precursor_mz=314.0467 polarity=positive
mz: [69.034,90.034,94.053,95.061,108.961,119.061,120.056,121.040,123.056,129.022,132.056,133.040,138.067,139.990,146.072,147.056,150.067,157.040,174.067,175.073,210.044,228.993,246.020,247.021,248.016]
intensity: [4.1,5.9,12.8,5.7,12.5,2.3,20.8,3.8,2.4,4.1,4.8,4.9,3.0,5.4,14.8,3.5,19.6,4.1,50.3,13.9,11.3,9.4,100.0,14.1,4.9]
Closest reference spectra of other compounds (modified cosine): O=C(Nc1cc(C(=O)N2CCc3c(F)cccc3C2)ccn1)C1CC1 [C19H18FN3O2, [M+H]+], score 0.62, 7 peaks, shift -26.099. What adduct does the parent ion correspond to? [M+H]+. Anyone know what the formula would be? C13H13Cl2N3O2. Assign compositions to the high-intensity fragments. 246.020 C9H10Cl2N3O+, 228.993 C9H7Cl2N2O+, 174.067 C9H8N3O+, 150.067 C7H8N3O+, 146.072 C8H8N3+, 120.056 C6H6N3+, 108.961 C3H3Cl2+, 94.053 C5H6N2+. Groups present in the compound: amide; pyridine. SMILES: O=C(NCC=C(Cl)Cl)c1ccnc(NC(=O)C2CC2)c1. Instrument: Bruker timsTOF Pro 2. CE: 40 eV. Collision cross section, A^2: 178.8.
